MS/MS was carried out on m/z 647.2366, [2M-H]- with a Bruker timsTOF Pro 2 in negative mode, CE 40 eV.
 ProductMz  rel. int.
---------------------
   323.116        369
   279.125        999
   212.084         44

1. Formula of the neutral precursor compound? C17H16N4O3
2. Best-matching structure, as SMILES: O=C(CCn1cccc1)Nc1cccc(-n2ccc(C(=O)O)n2)c1
